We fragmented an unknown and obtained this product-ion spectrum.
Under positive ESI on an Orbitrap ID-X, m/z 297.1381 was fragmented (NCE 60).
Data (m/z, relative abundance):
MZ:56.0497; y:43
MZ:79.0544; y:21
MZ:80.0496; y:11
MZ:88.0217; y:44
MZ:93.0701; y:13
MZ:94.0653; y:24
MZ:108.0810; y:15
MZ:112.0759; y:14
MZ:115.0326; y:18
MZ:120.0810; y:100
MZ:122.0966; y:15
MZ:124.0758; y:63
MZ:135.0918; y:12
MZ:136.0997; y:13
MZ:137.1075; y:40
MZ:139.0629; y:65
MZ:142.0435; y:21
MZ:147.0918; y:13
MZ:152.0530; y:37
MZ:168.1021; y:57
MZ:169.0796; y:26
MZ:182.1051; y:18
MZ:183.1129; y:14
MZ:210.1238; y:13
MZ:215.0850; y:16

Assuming [M+H]+, subtracting the adduct gives 297.1381 - 1.0073 = 296.1308 Da for the neutral.
5 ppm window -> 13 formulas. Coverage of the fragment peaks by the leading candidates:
C13H20N4O2S +0.4 ppm, 100%
C10H21FN4O3S -3.4 ppm, 76%
C10H18F2N4O4 +4.1 ppm, 62%
Fragment-based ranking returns C13H20N4O2S; error = +0.4 ppm, RDBE = 6.
Sub-formulas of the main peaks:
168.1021 C9H14NO2+, loss of C4H7N3S
139.0629 C7H9NO2+, loss of C6H12N3S
124.0758 C7H10NO+, loss of C6H11N3OS
120.0810 C8H10N+, loss of C5H11N3O2S
56.0497 C3H6N+, loss of C10H15N3O2S
For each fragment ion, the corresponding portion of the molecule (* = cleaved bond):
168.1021 *CCC1(CC*)CC(O)CNC1=O
All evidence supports C13H20N4O2S with the connectivity c1(N2CCC3(CC2)CC(O)CNC3=O)nc(CC)ns1.
